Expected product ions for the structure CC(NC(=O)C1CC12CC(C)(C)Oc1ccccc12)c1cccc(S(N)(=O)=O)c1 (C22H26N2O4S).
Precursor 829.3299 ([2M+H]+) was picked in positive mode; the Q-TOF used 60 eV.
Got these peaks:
- large [> 30 %]: 176.0702 / 184.0434 / 215.1069
- medium [5–30 %]: 131.0500 / 159.0454 / 187.1123 / 197.0968 / 232.1366 / 360.1056
- small [≤ 5 %]: 133.0626
